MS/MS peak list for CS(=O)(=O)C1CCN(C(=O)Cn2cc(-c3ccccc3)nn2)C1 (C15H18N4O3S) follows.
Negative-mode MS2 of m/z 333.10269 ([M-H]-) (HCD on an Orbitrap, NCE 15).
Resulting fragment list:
strong (>30%): 78.98541 [CH3O2S-]
medium (5-30%): 63.96192 [O2S-] 173.07147 333.10205 [C15H17N4O3S-]
weak (<5%): 118.06587 172.07602
